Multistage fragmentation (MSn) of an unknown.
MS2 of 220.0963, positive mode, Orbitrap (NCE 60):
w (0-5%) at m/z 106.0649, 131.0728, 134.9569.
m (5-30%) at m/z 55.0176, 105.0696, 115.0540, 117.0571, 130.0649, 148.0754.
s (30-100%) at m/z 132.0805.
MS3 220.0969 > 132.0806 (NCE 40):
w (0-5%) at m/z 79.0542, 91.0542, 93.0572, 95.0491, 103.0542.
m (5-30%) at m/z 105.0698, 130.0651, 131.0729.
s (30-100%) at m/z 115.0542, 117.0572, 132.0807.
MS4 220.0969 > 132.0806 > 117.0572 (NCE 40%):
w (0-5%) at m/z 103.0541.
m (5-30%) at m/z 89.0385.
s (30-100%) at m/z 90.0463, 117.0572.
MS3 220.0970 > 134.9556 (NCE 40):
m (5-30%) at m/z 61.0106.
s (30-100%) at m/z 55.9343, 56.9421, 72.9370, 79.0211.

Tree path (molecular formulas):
C12H14NO3+ -(C3H4O3)-> C9H10N+ -(CH3)-> C8H7N+
Fragmented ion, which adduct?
[M+H]+
What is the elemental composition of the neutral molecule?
C12H13NO3
Can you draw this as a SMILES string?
C1(=O)CCc2ccccc2N1CCC(=O)O
